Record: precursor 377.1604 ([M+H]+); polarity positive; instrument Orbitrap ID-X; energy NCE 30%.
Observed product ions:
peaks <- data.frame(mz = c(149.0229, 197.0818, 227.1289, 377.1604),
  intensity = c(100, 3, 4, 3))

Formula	C21H20N4O3
Smiles	O=C(c1ccc2c(c1)OCO2)N1CCN(c2cc(-c3ccccc3)[nH]n2)CC1
